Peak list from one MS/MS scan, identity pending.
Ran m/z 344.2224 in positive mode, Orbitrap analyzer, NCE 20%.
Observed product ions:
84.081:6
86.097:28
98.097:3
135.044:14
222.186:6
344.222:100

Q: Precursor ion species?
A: [M+H]+
Q: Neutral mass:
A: 343.2147
Q: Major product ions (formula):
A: 135.044 C8H7O2+; 86.097 C5H12N+; 84.081 C5H10N+
Q: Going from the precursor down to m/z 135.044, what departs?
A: C13H23NO
Q: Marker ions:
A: 84.081 = tetrahydropyridinium (piperidine type)
Q: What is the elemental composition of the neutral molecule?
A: C21H29NO3
Q: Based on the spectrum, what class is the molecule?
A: Organoheterocyclic compounds / Benzodioxoles
Q: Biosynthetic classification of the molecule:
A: Alkaloids / Lysine alkaloids
Q: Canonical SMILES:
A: O1COc2cc(C=CCCCCCCC(=O)N3CCCCC3)ccc21
Q: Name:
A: Piperoleine B
Q: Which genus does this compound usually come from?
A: Piper
